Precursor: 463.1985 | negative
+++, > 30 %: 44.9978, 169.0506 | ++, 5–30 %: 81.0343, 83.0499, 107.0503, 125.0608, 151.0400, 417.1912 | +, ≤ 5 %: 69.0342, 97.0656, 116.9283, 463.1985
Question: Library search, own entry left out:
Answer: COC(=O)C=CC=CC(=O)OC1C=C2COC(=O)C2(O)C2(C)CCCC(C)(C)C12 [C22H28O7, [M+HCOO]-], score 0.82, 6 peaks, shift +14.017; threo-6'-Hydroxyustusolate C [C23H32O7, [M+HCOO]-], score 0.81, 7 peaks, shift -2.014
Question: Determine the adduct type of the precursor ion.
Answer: [M+HCOO]-
Question: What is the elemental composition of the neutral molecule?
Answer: C23H30O7
Question: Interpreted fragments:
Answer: 417.1912 C23H29O7-; 169.0506 C8H9O4-; 151.0400 C8H7O3-; 83.0499 C5H7O-; 44.9978 CHO2-
Question: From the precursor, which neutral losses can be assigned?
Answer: CH2O2 (formic acid from the adduct) to 417.1912
Question: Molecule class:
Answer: Naphthofurans
Question: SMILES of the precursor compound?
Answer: CC(O)C(=O)C=CC=CC(=O)OC1C=C2COC(=O)C2(O)C2(C)CCCC(C)(C)C12
Question: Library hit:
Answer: (E,E)-6-carbonyl-7-hydroxy-2,4-octadienoic acid 6-strobilactone-B ester
Question: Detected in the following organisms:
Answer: Aspergillus ustus
Question: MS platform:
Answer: Orbitrap ID-X
Question: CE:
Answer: NCE 15/20/60 merged
